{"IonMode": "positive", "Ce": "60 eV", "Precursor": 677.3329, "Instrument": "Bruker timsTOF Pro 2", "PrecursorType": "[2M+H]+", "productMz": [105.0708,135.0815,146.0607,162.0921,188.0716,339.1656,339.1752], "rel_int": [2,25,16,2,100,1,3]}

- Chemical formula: C20H22N2O3
- Main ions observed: 188.0716 C11H10NO2+, 146.0607 C9H8NO+, 135.0815 C9H11O+
- Which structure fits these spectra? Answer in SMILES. O=C(NCCc1ccc(OC)cc1)c1ccc2c(c1)CCN2C(C)=O
